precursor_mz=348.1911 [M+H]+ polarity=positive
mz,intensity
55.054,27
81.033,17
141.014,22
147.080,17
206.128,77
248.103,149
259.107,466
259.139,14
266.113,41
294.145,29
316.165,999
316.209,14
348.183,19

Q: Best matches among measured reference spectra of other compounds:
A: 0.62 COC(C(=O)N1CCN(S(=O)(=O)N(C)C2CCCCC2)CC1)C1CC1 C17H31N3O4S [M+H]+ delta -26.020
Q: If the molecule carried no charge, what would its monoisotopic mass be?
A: 347.1845
Q: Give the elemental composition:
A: C18H25N3O4
Q: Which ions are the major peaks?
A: 316.165 C17H22N3O3+, 259.107 C14H15N2O3+, 248.103 C12H14N3O3+
Q: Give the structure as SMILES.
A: CCCCCn1c(=O)[nH]c2cc(C(=O)NCCCOC)ccc2c1=O
Q: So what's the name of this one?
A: N-(3-methoxypropyl)-2,4-dioxo-3-pentyl-1,2,3,4-tetrahydroquinazoline-7-carboxamide
Q: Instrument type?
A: Orbitrap ID-X
Q: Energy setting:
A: 30% (normalized)
